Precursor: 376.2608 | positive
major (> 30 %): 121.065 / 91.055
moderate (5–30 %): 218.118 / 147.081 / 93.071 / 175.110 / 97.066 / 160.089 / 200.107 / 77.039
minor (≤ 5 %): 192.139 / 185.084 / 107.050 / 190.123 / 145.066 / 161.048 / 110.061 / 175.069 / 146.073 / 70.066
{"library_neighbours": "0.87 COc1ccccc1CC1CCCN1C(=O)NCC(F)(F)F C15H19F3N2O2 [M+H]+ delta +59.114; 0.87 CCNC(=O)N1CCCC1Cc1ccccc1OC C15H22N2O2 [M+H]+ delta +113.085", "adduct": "[M+H]+", "neutral_mass": "375.2522", "candidate_formulas": "C21H33N3O3 (+3.5 ppm), C11H31F2N9O3 (+4.6 ppm), C16H34ClN7O (+5.8 ppm), C18H34F5NO (-6.7 ppm), C13H32F3N7O2 (-9.2 ppm); 20 CHNOPSFCl formulas within 10 ppm", "formula": "C21H33N3O3", "fragments": "218.118 C13H16NO2+, 147.081 C10H11O+, 121.065 C8H9O+, 93.071 C7H9+, 91.055 C7H7+", "diagnostic_ions": "91.055 = benzyl/tropylium, 77.039 = phenyl", "rdbe": "7", "groups": "methoxy; tertiary amine; urea; benzene ring; pyrrolidine", "smiles": "COc1ccccc1CC1CCCN1C(=O)NCC1(N(C)C)CCOCC1", "name": "N-{[4-(dimethylamino)oxan-4-yl]methyl}-2-[(2-methoxyphenyl)methyl]pyrrolidine-1-carboxamide", "instrument": "Bruker timsTOF Pro 2", "collision_energy": "60 eV"}
